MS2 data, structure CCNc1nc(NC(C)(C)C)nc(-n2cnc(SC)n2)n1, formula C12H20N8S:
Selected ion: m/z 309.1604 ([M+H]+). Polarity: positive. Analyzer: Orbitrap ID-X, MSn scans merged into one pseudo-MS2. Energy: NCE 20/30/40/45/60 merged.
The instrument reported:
43.029 7
68.024 24
71.060 7
89.017 6
96.056 10
110.046 8
137.057 6
138.077 17
158.049 19
183.045 21
253.098 100
309.160 28
